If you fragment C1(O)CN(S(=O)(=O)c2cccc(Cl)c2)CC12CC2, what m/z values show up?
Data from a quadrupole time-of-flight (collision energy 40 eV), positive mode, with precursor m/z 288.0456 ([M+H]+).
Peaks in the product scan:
<pre>
67.054/3.3
74.015/4.1
75.022/2.7
77.039/7.9
82.063/3.9
84.083/2.3
94.066/18.2
111.000/100.0
113.083/4.8
158.969/2.5
</pre>
Collision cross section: 159.5
